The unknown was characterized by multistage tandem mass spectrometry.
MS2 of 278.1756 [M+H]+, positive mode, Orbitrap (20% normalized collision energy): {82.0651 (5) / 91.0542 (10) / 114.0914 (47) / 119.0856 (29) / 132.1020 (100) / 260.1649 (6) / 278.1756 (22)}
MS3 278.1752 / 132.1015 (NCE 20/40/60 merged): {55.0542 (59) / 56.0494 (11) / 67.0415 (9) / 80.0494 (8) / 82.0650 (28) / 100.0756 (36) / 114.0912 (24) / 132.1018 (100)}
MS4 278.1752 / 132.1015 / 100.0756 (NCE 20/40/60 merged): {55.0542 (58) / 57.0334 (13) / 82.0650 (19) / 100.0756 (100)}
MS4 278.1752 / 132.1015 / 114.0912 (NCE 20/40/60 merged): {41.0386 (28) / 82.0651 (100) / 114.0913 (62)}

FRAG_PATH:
C16H24NO3+, minus C10H10O gives C6H14NO2+, minus CH4O gives C5H10NO+
C16H24NO3+, minus C10H10O gives C6H14NO2+, minus H2O gives C6H12NO+
1. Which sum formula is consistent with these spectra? C16H23NO3
2. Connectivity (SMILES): c1ccc(C(CC)C(=O)N2CC(OC)CC2CO)cc1
